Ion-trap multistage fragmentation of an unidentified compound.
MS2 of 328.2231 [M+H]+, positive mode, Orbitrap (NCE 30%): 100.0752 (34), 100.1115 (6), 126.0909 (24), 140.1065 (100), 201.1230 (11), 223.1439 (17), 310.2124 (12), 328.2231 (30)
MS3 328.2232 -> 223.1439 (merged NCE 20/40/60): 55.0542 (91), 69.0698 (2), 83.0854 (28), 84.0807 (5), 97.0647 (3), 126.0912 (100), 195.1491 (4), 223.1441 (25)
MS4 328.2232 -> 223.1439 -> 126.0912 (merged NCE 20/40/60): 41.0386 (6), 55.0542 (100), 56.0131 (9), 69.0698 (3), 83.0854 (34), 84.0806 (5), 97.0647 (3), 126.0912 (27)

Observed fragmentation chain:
C16H30N3O4+ -(C4H11NO2)-> C12H19N2O2+ -(C5H7NO)-> C7H12NO+
1. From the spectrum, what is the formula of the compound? C16H29N3O4
2. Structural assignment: CC1CCN(C(=O)C(=O)NCC(C)(O)CN2CCOCC2)CC1
